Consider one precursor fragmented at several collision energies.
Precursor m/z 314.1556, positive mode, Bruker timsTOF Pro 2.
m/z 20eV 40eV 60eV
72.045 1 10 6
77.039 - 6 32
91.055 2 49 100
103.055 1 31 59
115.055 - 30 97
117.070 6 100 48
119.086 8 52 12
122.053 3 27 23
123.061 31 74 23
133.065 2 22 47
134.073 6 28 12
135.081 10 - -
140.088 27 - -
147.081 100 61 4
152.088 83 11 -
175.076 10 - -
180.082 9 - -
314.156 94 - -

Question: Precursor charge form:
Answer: [M+H]+
Question: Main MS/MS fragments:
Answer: 152.088 C9H11FN+; 140.088 C8H11FN+; 135.081 C9H11O+; 134.073 C9H10O+; 123.061 C8H8F+; 122.053 C8H7F+; 117.070 C9H9+
Question: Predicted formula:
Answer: C19H20FNO2
Question: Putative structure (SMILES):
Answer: O=C(COc1ccc2c(c1)CCC2)NCCc1cccc(F)c1
